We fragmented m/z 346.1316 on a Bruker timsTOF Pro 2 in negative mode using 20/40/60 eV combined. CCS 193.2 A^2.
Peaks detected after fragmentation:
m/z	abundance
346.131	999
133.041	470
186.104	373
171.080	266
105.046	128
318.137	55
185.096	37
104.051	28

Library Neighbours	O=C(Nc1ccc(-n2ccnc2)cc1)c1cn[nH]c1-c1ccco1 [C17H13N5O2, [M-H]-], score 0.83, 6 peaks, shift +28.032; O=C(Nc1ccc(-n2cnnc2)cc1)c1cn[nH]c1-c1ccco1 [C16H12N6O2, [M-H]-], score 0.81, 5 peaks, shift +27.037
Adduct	[M-H]-
Formula	C19H17N5O2
Neutral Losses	CO (carbon monoxide) to 318.137
Smiles	Cc1ncn(-c2ccc(NC(=O)c3cn[nH]c3-c3ccco3)cc2)c1C
